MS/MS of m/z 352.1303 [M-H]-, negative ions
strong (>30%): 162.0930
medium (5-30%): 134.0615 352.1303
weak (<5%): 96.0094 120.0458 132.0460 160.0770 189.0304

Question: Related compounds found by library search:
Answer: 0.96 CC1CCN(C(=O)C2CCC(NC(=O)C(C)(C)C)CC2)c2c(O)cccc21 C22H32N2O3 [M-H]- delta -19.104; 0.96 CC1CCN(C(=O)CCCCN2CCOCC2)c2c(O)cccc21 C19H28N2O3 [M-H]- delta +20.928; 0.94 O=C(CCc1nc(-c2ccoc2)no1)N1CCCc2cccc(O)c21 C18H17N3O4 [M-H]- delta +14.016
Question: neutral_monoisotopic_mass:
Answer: 353.1376
Question: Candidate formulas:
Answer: C19H19N3O4 (+0.1 ppm), C13H20N7O3P (+3.0 ppm), C16H20FN3O5 (-3.2 ppm), C9H20ClF4N7O (+6.2 ppm); 67 CHNOPSFCl formulas within 10 ppm
Question: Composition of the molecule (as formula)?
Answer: C19H19N3O4
Question: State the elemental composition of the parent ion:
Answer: C19H18N3O4-
Question: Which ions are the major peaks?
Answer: 162.0930 C10H12NO-; 134.0615 C8H8NO-
Question: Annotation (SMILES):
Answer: c1(O)cccc2c1N(C(=O)CCc1nc(-c3ccco3)no1)CCC2C
Question: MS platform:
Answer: Bruker timsTOF Pro 2
Question: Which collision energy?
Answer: 20/40/60 eV combined
Question: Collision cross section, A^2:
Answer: 189.5
